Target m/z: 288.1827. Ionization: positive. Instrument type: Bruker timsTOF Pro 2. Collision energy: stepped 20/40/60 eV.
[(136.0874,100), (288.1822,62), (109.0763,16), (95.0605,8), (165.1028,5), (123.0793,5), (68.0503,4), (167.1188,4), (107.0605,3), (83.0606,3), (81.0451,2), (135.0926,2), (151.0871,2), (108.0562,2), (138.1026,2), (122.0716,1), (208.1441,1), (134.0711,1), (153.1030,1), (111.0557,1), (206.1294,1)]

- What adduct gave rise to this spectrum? [M+H]+
- Which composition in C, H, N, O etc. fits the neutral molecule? C15H21N5O
- Write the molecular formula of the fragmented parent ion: C15H22N5O+
- Main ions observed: 165.1028 C9H13N2O+; 136.0874 C7H10N3+; 123.0793 C8H11O+; 109.0763 C6H9N2+; 95.0605 C5H7N2+
- Translate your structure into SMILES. C1(c2nccn2C)OCCC1CN1CCn2ccnc2C1
- Name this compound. 2-[(2R,3S)-3-({5H,6H,7H,8H-imidazo[1,2-a]pyrazin-7-yl}methyl)oxolan-2-yl]-1-methyl-1H-imidazole
